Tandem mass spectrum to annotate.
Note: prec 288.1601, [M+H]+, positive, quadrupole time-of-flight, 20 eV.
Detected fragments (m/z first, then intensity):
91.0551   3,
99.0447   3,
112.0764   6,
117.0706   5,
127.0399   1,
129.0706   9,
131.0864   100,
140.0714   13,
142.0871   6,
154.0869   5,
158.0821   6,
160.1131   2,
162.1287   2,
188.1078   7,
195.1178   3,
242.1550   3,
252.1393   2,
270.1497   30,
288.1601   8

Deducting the [M+H]+ adduct from the precursor gives 288.1601 - 1.0073 = 287.1528 Da.
Mass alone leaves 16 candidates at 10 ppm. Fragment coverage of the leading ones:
C17H21NO3 +2.4 ppm, 99%
C11H22N5O2P +6.0 ppm, 92%
C10H18FN7O2 +7.7 ppm, 90%
C17H21NO3 (+2.4 ppm, RDBE 8) gives the best fit to the product ions.
What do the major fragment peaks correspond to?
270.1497 C17H20NO2+, loss of water (H2O)
188.1078 C12H14NO+, loss of C5H8O2
142.0871 C7H12NO2+, loss of C10H10O
140.0714 C7H10NO2+, loss of C10H12O
131.0864 C10H11+, loss of C7H11NO3
129.0706 C10H9+, loss of C7H13NO3
112.0764 C6H10NO+, loss of C11H12O2
Bond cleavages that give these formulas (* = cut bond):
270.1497 *C(=O)C1(C(=O)N(C)CC2CCc3ccccc32)CCC1
188.1078 *C(=O)N(C)CC1CCc2ccccc21
142.0871 *C(=O)C1(C(=O)N(*)C)CCC1
140.0714 *C(=O)C1(C(=O)N(*)C)CCC1
The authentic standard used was 1-{[(2,3-dihydro-1H-inden-1-yl)methyl](methyl)carbamoyl}cyclobutane-1-carboxylic acid, C17H21NO3, SMILES CN(CC1CCc2ccccc21)C(=O)C1(C(=O)O)CCC1.
